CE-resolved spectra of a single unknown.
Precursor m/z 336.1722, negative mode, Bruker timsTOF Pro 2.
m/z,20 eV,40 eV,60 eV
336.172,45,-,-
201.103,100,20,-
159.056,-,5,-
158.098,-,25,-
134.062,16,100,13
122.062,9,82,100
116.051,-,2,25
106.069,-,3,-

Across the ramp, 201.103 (C12H13N2O-) is the base peak at the low end and 122.062 (C7H8NO-) at the high end.
{"adduct": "[M-H]-", "fragments": "201.103 C12H13N2O-, 158.098 C11H12N-, 134.062 C8H8NO-, 122.062 C7H8NO-, 116.051 C8H6N-", "formula": "C20H23N3O2", "smiles": "c1(C(=O)NCc2c(C)cc(C)[nH]c2=O)cn(CCC)c2ccccc12", "name": "N-[(4,6-dimethyl-2-oxo-1,2-dihydropyridin-3-yl)methyl]-1-propyl-1H-indole-3-carboxamide"}
